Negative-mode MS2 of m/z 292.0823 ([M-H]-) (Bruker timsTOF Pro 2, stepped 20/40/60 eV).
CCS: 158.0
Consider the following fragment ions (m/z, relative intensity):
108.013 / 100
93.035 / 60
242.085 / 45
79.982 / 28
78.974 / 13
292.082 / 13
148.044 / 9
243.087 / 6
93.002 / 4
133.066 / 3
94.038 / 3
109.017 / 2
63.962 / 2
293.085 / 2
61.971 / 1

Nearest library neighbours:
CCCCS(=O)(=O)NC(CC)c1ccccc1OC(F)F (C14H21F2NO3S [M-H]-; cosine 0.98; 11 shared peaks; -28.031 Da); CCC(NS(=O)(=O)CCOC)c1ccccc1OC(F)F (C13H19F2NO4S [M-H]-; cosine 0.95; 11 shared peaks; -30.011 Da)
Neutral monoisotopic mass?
293.0897
Formulas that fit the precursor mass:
C12H17F2NO3S (-0.5 ppm), C9H16ClN5O4 (+1.7 ppm), C8H16N5O5P (+2.3 ppm), C7H18ClF2N5OS (+2.4 ppm), C11H20Cl2F3N (-9.9 ppm); 37 CHNOPSFCl formulas within 10 ppm
Formula:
C12H17F2NO3S
Which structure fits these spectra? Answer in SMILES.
FC(F)Oc1ccccc1C(CC)NS(=O)(=O)CC
Compound:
N-{1-[2-(difluoromethoxy)phenyl]propyl}ethane-1-sulfonamide
